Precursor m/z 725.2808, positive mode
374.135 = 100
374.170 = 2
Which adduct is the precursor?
[2M+Na]+
Q: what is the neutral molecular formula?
C16H22ClN5O2
Q: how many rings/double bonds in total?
8
Instrument:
Bruker timsTOF Pro 2
Which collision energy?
40 eV
Collision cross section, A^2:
259.0
